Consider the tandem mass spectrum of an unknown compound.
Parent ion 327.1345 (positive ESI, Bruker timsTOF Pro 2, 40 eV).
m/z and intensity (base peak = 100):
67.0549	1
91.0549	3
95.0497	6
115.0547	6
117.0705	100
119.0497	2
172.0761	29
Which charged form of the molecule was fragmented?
[M+H]+
What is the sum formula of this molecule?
C18H18N2O4
Putative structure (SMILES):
Cc1ccc(-c2cnc(CN3C(=O)OC4(CCCC4)C3=O)o2)cc1
